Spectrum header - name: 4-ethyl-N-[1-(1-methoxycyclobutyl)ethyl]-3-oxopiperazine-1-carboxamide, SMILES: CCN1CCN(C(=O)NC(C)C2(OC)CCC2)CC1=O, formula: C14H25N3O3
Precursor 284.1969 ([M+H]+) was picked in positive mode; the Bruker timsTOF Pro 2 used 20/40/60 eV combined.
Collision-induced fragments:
127.087; 100 / 252.171; 56 / 172.108; 16 / 129.103; 11 / 99.092; 9 / 81.071; 5 / 82.066; 4 / 155.082; 3 / 170.093; 3 / 284.198; 3
Ion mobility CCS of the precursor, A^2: 171.4
